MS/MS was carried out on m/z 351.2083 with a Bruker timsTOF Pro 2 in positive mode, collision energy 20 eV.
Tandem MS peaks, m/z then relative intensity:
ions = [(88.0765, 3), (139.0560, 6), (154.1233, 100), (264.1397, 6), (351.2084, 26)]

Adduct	[M+H]+
Fragments	264.1397 C15H19FNO2+; 154.1233 C9H16NO+; 139.0560 C8H8FO+; 88.0765 C4H10NO+
Formula	C19H27FN2O3
Rdbe	7
Smiles	COc1ccc(F)cc1CNC(=O)CC1(N2CCOCC2)CCCC1
Name	N-[(5-fluoro-2-methoxyphenyl)methyl]-2-[1-(morpholin-4-yl)cyclopentyl]acetamide
